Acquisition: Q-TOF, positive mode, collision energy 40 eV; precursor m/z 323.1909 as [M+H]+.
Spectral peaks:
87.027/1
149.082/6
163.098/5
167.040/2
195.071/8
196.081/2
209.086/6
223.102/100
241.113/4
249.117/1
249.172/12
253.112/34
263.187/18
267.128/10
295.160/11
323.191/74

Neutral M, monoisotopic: 322.1827
State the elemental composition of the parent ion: C16H27N4OS+
Major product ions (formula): 263.187 C14H23N4O+; 253.112 C11H17N4OS+; 223.102 C10H15N4S+
Which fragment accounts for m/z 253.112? C11H17N4OS+
Q: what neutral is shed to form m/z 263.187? C2H4S
Neutral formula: C16H26N4OS
Note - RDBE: 6
Detected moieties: aniline nitrogen, thioether, morpholine, pyrimidine
SMILES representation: CC(C)(C)C1CN(c2cc(N3CCSCC3)ncn2)CCO1
